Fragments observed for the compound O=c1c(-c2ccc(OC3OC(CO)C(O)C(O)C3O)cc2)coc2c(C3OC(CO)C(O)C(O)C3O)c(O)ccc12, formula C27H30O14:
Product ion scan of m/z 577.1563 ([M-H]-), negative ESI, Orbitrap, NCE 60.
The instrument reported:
ProductMz | Abundance
266.0583 | 1.00
294.0534 | 0.38
267.0661 | 0.19
295.0612 | 0.08
276.0429 | 0.07
265.0506 | 0.06
457.1161 | 0.04
429.1202 | 0.04
277.0510 | 0.03
252.0433 | 0.02
306.0546 | 0.02
439.1049 | 0.02
